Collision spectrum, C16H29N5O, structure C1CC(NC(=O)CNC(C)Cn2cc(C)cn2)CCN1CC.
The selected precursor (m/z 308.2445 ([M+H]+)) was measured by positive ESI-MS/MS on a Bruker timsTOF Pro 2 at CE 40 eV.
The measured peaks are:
large (>30%) | 112.1124 [C7H14N+]
medium (5-30%) | 152.1187 [C8H14N3+] 70.0652 [C4H8N+] 110.0966 [C7H12N+] 123.0920 [C7H11N2+] 84.0808 [C5H10N+]
small (<5%) | 83.0602 [C4H7N2+] 129.1389 [C7H17N2+] 139.1238 [C8H15N2+] 95.0603 [C5H7N2+] 88.0756 [C4H10NO+] 226.1918 [C12H24N3O+]
CCS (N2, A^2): 175.7
